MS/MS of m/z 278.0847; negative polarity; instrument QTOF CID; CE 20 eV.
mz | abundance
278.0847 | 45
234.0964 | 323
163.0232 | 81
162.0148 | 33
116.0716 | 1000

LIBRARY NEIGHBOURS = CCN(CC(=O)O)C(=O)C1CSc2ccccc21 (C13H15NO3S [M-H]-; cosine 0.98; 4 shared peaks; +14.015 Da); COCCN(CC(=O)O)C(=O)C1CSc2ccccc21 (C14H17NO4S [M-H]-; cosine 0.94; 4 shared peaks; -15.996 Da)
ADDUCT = [M-H]-
NEUTRAL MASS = 279.0929
FORMULA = C14H17NO3S
NEUTRAL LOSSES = CO2 (carbon dioxide) to 234.0964
SMILES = C(=O)(C1CSc2ccccc21)N(CCC)CC(=O)O
